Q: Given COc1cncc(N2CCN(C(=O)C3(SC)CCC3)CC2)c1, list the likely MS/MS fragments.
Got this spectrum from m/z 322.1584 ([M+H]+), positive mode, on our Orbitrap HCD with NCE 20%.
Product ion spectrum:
strong (>30%): 322.1581
medium (5-30%): 101.0419 194.1287
weak (<5%): 294.1272
